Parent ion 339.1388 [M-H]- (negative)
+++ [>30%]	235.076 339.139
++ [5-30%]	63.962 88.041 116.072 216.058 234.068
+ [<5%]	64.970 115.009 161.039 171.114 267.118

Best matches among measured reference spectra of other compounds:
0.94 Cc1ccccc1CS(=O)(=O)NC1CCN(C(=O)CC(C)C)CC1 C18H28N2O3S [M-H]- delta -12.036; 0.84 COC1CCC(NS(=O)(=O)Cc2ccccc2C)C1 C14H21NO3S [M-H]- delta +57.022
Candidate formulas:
C16H24N2O4S (+1.2 ppm), C13H25FN2O5S (-2.2 ppm), C9H21F5N6S (-2.3 ppm), C18H22F2O4 (-7.5 ppm), C13H26Cl2N4O2 (+8.2 ppm); 57 CHNOPSFCl formulas within 10 ppm
Give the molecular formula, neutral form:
C16H24N2O4S
Calculated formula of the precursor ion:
C16H23N2O4S-
Major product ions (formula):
235.076 C8H15N2O4S-; 234.068 C8H14N2O4S-; 116.072 C5H10NO2-; 88.041 C3H6NO2-; 63.962 O2S-
Any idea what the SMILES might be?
COCC(=O)N1CCC(NS(=O)(=O)Cc2ccccc2C)CC1
MS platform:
Bruker timsTOF Pro 2
Collision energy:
20/40/60 eV combined
CCS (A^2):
182.4
